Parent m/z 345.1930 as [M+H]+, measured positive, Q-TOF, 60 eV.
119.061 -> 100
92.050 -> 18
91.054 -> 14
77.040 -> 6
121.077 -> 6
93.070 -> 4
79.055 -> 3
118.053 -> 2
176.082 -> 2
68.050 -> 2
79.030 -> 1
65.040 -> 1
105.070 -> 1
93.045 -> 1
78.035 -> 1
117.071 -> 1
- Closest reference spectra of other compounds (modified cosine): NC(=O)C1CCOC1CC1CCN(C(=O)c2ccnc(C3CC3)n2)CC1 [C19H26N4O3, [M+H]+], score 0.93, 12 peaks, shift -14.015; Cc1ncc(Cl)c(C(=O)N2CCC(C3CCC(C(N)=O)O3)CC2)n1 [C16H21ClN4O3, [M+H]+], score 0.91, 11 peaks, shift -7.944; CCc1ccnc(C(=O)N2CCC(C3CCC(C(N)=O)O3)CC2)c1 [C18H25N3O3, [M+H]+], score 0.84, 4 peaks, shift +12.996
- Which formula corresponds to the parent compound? C18H24N4O3
- Functional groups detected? amide; piperidine; pyrimidine
- Canonical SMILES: C1CC1c1nccc(C(=O)N2CCC(C3CCC(C(N)=O)O3)CC2)n1
